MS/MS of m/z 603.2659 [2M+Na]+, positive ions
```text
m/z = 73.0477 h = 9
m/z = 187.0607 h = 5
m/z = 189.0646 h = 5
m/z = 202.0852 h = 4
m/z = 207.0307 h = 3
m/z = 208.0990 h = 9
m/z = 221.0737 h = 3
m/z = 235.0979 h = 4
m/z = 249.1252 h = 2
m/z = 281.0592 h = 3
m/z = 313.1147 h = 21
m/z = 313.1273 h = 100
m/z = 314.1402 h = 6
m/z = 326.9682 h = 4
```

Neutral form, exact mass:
290.1379
Which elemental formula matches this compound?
C14H18N4O3
Enter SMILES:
Cc1ccc(C(=O)N2CCCC(O)(Cn3ccnn3)C2)o1
Instrument:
Bruker timsTOF Pro 2
Collision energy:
60 eV
CCS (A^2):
233.9
